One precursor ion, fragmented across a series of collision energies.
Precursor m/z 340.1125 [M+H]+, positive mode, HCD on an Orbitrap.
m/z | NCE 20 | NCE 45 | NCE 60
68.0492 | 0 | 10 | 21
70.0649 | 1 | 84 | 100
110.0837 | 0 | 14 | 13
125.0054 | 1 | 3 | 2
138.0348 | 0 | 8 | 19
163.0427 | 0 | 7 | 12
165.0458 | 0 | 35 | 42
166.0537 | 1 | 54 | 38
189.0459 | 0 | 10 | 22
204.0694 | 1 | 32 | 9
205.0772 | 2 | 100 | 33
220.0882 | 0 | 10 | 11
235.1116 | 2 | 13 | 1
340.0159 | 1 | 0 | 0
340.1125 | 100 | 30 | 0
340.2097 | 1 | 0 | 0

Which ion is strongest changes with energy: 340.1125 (C15H19FN3O3S+) at the low end, 70.0649 (C4H8N+) at the high end.
- Interpreted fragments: 220.0882 C11H11FN3O+; 205.0772 C11H10FN2O+; 189.0459 C10H6FN2O+; 165.0458 C8H6FN2O+; 138.0348 C7H5FNO+; 70.0649 C4H8N+; 68.0492 C4H6N+
- Top-ranked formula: C15H18FN3O3S
- Annotated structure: CN(C1CCN(c2nc3ccc(F)cc3o2)C1)S(=O)(=O)C1CC1
